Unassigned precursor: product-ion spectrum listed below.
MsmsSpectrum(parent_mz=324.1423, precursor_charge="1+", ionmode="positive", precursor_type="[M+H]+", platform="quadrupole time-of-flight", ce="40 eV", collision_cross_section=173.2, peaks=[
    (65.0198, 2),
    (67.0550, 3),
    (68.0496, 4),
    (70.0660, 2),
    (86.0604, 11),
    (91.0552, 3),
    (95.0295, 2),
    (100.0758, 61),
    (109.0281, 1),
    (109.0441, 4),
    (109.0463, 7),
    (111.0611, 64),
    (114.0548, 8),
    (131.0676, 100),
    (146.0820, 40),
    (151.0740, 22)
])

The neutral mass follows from [M+H]+ as 324.1423 - 1.0073 = 323.1350 Da.
Formula: C14H20F3NO4, +1.8 ppm, RDBE 4 (one of 39 candidates at 10 ppm).
Fragment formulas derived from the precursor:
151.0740 C7H10F3+, loss of C7H11NO4
146.0820 C6H12NO3+, loss of C8H9F3O
131.0676 C7H9F2+, loss of C7H12FNO4
100.0758 C5H10NO+, loss of C9H11F3O3
86.0604 C4H8NO+, loss of C10H13F3O3
Which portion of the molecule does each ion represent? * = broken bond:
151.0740 *C1CCCC(C(F)(F)F)C1
146.0820 *N1CCC(OC)(C(=O)O)C1
100.0758 *N1CCC(*)(OC)C1
Formula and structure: C14H20F3NO4; COC1(C(=O)O)CCN(C(=O)C2CCCC(C(F)(F)F)C2)C1
